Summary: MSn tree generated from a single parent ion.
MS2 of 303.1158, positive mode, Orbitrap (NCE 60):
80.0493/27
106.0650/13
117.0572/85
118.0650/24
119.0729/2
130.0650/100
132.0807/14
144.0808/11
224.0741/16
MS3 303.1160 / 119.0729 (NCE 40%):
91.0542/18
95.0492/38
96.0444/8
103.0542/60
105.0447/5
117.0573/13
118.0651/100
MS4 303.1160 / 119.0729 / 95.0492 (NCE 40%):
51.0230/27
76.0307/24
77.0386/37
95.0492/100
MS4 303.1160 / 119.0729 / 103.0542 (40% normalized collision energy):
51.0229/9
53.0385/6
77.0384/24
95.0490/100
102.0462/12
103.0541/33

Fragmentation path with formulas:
C16H19N2O2S+, minus C8H10NO2S gives C8H9N+, minus H2N gives C8H7+
Adduct: [M+H]+
Formula: C16H18N2O2S
Smiles: CS(=O)(=O)c1ccccc1N1CCCC1c1cccnc1
